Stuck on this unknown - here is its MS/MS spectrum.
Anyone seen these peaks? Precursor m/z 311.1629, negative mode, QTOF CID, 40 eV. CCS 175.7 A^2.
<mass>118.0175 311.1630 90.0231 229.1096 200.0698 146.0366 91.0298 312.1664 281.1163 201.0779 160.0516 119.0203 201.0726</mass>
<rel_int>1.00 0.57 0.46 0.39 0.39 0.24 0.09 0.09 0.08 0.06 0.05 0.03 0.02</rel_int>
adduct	[M-H]-
formula	C16H20N6O
groups	amide, tertiary amine, nitrile, piperazine, imidazole
smiles	c1(C#N)cc(C(=O)N2CCN(CC)C(c3nccn3C)C2)c[nH]1
